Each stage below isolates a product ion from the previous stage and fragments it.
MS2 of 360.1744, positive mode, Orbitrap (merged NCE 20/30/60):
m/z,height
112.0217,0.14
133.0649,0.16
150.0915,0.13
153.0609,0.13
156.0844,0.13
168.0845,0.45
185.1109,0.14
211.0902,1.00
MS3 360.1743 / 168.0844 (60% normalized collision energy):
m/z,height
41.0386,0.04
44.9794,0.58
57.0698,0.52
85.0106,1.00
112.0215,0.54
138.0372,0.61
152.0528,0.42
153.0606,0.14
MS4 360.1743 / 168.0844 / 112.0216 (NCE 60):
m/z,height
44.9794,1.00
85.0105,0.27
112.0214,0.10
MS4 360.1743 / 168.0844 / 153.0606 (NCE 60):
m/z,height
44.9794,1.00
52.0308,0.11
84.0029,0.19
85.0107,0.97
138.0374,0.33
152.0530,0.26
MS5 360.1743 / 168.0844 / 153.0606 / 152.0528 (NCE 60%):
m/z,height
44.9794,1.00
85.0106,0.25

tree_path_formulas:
C19H26N3O2S+, minus C10H12N2O2 gives C9H14NS+, minus C4H8 gives C5H6NS+
C19H26N3O2S+, minus C10H12N2O2 gives C9H14NS+, minus CH3 gives C8H11NS+, minus H gives C8H10NS+
Precursor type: [M+H]+. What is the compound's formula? C19H25N3O2S. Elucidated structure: C(=O)(NCCc1csc(C(C)(C)C)n1)NC1c2ccccc2CC1O.
